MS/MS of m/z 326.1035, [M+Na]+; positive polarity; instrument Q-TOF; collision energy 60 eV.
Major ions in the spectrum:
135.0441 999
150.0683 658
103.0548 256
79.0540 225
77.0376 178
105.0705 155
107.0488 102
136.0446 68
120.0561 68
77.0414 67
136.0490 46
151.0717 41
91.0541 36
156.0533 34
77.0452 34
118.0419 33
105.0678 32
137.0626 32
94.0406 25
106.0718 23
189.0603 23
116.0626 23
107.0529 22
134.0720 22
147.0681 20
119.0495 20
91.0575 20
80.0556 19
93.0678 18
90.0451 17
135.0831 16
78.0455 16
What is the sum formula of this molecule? C13H21NO5S. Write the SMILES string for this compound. C(CS(=O)(=O)NC(C)c1cc(OC)ccc1OC)OC.
